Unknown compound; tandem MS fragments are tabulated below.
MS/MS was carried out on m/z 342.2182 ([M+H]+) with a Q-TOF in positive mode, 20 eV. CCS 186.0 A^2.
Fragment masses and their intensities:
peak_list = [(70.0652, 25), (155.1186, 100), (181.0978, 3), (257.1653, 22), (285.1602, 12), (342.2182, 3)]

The [M+H]+ assignment implies a neutral mass of 342.2182 - 1.0073 = 341.2109 Da.
Exam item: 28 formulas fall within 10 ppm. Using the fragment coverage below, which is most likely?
C12H29ClFN7O +0.9 ppm, 38%
C11H29FN7O2P +1.4 ppm, 38%
C20H27N3O2 +1.7 ppm, 38%
C10H25F2N9O2 +2.9 ppm, 36%
C15H28ClN7 +4.3 ppm, 29%
Candidate C20H27N3O2 preferred (+1.7 ppm, RDBE 9); candidates such as C12H29ClFN7O achieve the same coverage only with more heteroatom kinds.
The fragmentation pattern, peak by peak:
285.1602 C17H21N2O2+, loss of C3H7N
257.1653 C16H21N2O+, loss of C4H7NO
155.1186 C8H15N2O+, loss of C12H13NO
70.0652 C4H8N+, loss of C16H20N2O2; pyrrolinium (proline/pyrrolidine immonium)
For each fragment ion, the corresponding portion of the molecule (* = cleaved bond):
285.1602 *C(=O)C1CCCN1C(=O)NCCC1Cc2ccccc2C1
257.1653 *C1CCCN1C(=O)NCCC1Cc2ccccc2C1
155.1186 *N1CCCC1C(=O)NC1CC1
70.0652 *C1CCCN1*
Our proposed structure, O=C(NC1CC1)C1CCCN1C(=O)NCCC1Cc2ccccc2C1, matches the formula C20H27N3O2.
